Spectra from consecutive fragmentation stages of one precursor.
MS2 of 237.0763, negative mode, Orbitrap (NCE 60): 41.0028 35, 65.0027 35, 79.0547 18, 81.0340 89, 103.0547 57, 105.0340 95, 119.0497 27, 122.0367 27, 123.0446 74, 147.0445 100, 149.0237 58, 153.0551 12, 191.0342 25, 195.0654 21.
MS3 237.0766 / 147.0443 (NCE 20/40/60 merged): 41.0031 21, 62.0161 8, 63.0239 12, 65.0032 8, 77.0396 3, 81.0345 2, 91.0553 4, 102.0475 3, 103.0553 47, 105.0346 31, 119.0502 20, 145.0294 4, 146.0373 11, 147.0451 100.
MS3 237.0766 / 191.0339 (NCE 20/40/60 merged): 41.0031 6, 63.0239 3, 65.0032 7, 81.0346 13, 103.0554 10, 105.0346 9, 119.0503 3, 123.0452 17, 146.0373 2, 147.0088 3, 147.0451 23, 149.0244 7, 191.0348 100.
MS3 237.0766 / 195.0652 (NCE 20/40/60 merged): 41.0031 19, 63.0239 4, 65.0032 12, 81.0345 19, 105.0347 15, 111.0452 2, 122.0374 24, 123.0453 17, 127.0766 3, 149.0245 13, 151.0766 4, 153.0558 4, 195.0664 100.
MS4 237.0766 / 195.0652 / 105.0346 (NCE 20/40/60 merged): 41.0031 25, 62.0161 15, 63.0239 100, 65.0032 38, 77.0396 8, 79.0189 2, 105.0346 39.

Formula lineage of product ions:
C12H13O5-, minus C3H6O3 gives C9H7O2-
C12H13O5-, minus C2H6O gives C10H7O4-
C12H13O5-, minus C2H2O gives C10H11O4-, minus C3H6O3 gives C7H5O-
{"adduct": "[M-H]-", "formula": "C12H14O5", "name": "Curvulin", "smiles": "CCOC(=O)Cc1cc(O)cc(O)c1C(C)=O"}
